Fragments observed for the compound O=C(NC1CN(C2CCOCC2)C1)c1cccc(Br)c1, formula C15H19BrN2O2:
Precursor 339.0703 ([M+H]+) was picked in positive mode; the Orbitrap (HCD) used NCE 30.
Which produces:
339.070(1000) C15H20BrN2O2+
267.013(656) C11H12BrN2O+
255.013(468) C10H12BrN2O+
240.002(397) C10H11BrNO+
237.986(137) C10H9BrNO+
182.944(93) C7H4BrO+
158.118(540)
140.107(100) C8H14NO+
114.091(476) C6H12NO+
96.081(114) C6H10N+
85.065(63) C5H9O+
74.060(90) C3H8NO+
70.065(359) C4H8N+
67.054(105) C5H7+
57.070(57) C4H9+
44.049(85) C2H6N+
